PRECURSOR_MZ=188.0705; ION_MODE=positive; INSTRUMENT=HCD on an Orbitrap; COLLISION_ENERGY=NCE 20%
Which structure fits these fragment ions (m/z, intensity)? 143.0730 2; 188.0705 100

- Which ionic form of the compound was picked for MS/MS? [M+H]+
- Possible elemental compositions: C11H9NO2 (-0.6 ppm), C6H10ClN5 (+4.0 ppm)
- Molecular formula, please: C11H9NO2
- SMILES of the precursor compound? c12ccccc1c(CC(=O)O)cnc2
- Which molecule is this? 2-(isoquinolin-4-yl)acetic acid
